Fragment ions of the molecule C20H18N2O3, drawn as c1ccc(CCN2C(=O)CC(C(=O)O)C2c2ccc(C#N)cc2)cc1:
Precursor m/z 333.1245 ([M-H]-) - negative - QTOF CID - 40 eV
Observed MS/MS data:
LESS ABUNDANT:
102.034 [C7H4N-]; 140.049 [C10H6N-]
ABUNDANT:
142.066 [C10H8N-]
CCS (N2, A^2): 193.0
